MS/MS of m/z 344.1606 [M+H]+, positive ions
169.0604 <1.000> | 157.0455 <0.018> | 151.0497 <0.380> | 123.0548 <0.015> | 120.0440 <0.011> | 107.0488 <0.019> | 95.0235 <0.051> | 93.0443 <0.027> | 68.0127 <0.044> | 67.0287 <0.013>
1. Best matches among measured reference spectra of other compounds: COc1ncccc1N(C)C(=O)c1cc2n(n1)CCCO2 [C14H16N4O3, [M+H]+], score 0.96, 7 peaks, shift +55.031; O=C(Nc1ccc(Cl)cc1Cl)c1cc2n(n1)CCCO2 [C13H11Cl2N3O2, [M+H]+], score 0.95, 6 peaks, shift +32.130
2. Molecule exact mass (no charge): 343.1532
3. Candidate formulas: C18H21N3O4 (+0.3 ppm), C13H24F3N3O2S (-2.4 ppm), C12H30N3O2PS2 (+4.7 ppm); 27 CHNOPSFCl formulas within 5 ppm
4. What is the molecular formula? C18H21N3O4
5. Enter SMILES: CCCCOC(=O)c1ccc(NC(=O)c2cc3n(n2)CCCO3)cc1
6. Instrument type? Orbitrap ID-X
7. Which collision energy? 60% (normalized)
